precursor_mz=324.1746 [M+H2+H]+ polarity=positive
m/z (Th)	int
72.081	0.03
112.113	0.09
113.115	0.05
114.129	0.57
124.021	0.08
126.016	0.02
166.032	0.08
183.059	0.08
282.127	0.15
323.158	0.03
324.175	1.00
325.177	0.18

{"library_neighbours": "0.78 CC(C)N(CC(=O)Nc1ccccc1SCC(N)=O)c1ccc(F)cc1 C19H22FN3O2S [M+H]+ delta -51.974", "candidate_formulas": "C16H23N3O2S (+1.8 ppm), C15H25ClFNO3 (+3.0 ppm), C14H28NO3PS (-3.4 ppm); 32 CHNOPSFCl formulas within 10 ppm", "formula": "C16H23N3O2S", "fragments": "282.127 C13H20N3O2S+; 183.059 C8H11N2OS+; 166.032 C8H8NOS+; 124.021 C6H6NS+; 114.129 C7H16N+; 112.113 C7H14N+; 72.081 C4H10N+", "smiles": "CN(CC(=O)Nc1ccccc1SCC(N)=O)C1CCCC1", "instrument": "Bruker timsTOF Pro 2", "collision_energy": "stepped 20/40/60 eV", "ccs": "177.3"}
